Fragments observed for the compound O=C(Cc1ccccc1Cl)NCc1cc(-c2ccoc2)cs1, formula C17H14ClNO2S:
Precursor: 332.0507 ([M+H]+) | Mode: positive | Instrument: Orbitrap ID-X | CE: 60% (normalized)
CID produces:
**30-100%** 163.0211 [C9H7OS+],135.0260 [C8H7S+],134.0182 [C8H6S+]
**5-30%** 125.0149 [C7H6Cl+],91.0538 [C7H7+]
